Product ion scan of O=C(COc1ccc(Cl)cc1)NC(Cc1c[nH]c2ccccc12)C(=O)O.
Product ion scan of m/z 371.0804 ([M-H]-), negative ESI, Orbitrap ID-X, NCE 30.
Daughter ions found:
# Dominant [> 30 %]
126.9946 114.0187
# Intermediate [5–30 %]
243.0758 203.0811 184.0157 41.9980
# Minor [≤ 5 %]
242.0209 140.0262 126.0107 116.0497 113.0110
